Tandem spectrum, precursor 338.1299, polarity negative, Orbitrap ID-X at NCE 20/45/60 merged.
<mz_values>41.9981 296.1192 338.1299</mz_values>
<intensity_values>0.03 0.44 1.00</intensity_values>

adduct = [M-H]-
formula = C22H17N3O
precursor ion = C22H16N3O-
fragments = 296.1192 C20H14N3-
neutral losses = C2H2O (ketene) to 296.1192
groups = amide; benzene ring
name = N-(2,3-diphenyl-6-quinoxalinyl)acetamide
smiles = CC(=O)Nc1ccc2nc(-c3ccccc3)c(-c3ccccc3)nc2c1
